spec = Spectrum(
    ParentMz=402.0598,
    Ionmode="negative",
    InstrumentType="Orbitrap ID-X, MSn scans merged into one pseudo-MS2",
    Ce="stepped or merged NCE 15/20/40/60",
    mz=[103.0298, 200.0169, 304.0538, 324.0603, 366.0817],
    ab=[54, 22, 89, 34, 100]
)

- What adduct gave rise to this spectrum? [M+Cl]-
- So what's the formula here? C18H14FN5OS
- What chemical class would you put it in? Anilides
- Can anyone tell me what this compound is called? Atabecestat
- SMILES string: CC1(c2cc(NC(=O)c3ccc(C#N)cn3)ccc2F)C=CSC(N)=N1
